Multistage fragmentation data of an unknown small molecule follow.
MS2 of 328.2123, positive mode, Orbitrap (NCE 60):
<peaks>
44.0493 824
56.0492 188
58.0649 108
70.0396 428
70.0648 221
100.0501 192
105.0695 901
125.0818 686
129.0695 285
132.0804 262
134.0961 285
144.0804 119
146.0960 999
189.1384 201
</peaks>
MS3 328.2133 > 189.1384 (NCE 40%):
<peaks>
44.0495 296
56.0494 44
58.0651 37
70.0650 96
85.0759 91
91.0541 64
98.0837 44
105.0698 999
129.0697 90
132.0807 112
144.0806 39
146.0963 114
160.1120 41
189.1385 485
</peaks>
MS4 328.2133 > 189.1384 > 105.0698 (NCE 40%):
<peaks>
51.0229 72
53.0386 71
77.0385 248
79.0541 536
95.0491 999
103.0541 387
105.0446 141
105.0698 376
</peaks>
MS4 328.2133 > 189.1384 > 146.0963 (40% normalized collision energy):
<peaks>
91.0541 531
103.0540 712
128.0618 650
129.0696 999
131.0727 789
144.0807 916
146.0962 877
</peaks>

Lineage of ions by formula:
C18H26N5O+ -(C6H9N3O)-> C12H17N2+ -(C4H8N2)-> C8H9+
C18H26N5O+ -(C6H9N3O)-> C12H17N2+ -(C2H5N)-> C10H12N+
- State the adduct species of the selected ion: [M+H]+
- What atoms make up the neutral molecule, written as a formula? C18H25N5O
- Inferred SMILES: CC(C)n1ncnc1CN1CCCNC(=O)C1Cc1ccccc1
